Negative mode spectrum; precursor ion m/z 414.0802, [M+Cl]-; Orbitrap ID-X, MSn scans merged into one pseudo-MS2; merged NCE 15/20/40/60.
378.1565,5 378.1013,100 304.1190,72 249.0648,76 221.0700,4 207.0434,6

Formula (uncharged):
C19H17N5O2S
Assigned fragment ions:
378.1013 C19H16N5O2S-
What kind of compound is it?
Pyridines and derivatives / Phenylpyridines
Structure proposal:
N#Cc1c(N)nc(SCC(N)=O)c(C#N)c1-c1ccc(OCC2CC2)cc1
Identified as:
BAY 60-6583
